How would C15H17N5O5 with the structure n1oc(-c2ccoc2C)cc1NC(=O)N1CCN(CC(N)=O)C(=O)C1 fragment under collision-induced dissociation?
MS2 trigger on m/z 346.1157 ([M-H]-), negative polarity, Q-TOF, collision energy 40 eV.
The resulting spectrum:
m/z | INTENSITY (%) | label
73.0396 | 31 | C2H5N2O-
99.0191 | 85 | C3H3N2O2-
138.0668 | 20 | C6H8N3O-
148.0402 | 38 | C8H6NO2-
154.0616 | 14 | C6H8N3O2-
156.0777 | 100 | C6H10N3O2-
162.0442 | 21 | 
163.0515 | 11 | C8H7N2O2-
